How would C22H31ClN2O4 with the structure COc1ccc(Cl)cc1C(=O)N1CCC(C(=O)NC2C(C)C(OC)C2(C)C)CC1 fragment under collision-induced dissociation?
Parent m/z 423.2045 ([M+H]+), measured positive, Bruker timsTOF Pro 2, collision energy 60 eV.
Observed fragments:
LARGE [above 30% of base peak] | 111.000 [C6H4Cl+] / 169.006 [C8H6ClO2+]
MEDIUM [5-30%] | 77.038 [C6H5+] / 125.987 [C6H3ClO+] / 153.982 [C7H3ClO2+]
SMALL [below 5%] | 75.023 [C6H3+] / 95.085 [C7H11+] / 113.015 [C6H6Cl+] / 141.009
